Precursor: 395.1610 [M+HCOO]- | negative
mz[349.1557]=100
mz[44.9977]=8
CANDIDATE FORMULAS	C13H23F5N2O3 (-0.2 ppm), C21H22N2O3 (-0.7 ppm), C12H24FN6O3P (-1.0 ppm), C14H27F4O3P (-1.7 ppm); 27 CHNOPSFCl formulas within 5 ppm
FORMULA	C21H22N2O3
FRAGMENTS	349.1557 C21H21N2O3-
SMILES	NC(=O)c1ccccc1CCC(=O)N1Cc2ccc(O)cc2C2(CC2)C1
INSTRUMENT	Orbitrap ID-X
COLLISION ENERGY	NCE 20
